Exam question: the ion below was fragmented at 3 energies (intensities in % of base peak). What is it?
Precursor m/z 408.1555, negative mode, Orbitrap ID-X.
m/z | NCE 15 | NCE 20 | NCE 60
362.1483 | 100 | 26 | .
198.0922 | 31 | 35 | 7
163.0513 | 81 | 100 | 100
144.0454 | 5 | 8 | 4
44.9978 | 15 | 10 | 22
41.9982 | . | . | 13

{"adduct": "[M+HCOO]-", "fragments": "198.0922 C13H12NO-; 163.0513 C8H7N2O2-; 41.9982 CNO-", "formula": "C21H21N3O3", "name": "Austamide", "smiles": "CC1(C)C=CN2C(=O)C3=CCCN3C(=O)C2CC12Nc1ccccc1C2=O"}
